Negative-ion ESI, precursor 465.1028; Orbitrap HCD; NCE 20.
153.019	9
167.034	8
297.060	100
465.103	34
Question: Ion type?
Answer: [M-H]-
Question: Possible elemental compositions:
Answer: C18H14N10O6 (+0.6 ppm), C29H14F4N2 (+1.6 ppm), C21H25Cl2N4O2P (+1.8 ppm), C21H22O12 (-2.3 ppm), C28H19ClN2O3 (+3.6 ppm); 197 CHNOPSFCl formulas within 5 ppm
Question: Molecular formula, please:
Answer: C21H22O12
Question: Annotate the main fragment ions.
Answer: 297.060 C13H13O8-, 167.034 C8H7O4-, 153.019 C7H5O4-
Question: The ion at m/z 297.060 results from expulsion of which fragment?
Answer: C8H8O4
Question: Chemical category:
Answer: Hydrolyzable tannins
Question: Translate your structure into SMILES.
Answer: COc1cc(C(=O)O)ccc1OC1OC(COC(=O)c2ccc(O)c(O)c2)C(O)C(O)C1O
